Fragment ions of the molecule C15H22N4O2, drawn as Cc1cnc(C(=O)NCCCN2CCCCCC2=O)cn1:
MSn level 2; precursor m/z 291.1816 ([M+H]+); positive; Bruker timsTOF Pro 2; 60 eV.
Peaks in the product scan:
abundant (> 30 %): 93.0452 [C5H5N2+] / 98.0968 [C6H12N+]
less abundant (5–30 %): 69.0693 [C5H9+] / 120.0565 [C6H6N3+] / 121.0395 [C6H5N2O+] / 126.0917 [C7H12NO+] / 154.1232 [C9H16NO+]
low abundance (≤ 5 %): 66.0338 [C4H4N+] / 79.0542 [C6H7+] / 81.0697 [C6H9+] / 150.0663 [C7H8N3O+]
